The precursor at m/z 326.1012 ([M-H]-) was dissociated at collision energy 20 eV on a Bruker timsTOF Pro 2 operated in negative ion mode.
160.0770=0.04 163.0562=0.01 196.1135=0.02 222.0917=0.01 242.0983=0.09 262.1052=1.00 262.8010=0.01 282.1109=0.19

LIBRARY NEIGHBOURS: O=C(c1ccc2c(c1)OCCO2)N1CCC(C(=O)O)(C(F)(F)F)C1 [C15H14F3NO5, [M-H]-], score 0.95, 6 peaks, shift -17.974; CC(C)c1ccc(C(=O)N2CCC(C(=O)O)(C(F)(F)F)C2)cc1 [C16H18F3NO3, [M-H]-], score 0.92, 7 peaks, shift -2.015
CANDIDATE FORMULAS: C16H16F3NO3 (+0.8 ppm), C22H17NS (+0.9 ppm), C9H13F4N7O2 (+5.5 ppm); 54 CHNOPSFCl formulas within 10 ppm
FORMULA: C16H16F3NO3
PRECURSOR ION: C16H15F3NO3-
FRAGMENTS: 282.1109 C15H15F3NO-; 262.1052 C15H14F2NO-; 242.0983 C15H13FNO-
GROUPS: carboxylic acid, amide, benzene ring, pyrrolidine, trifluoromethyl
SMILES: O=C(c1ccc2c(c1)CCC2)N1CCC(C(=O)O)(C(F)(F)F)C1
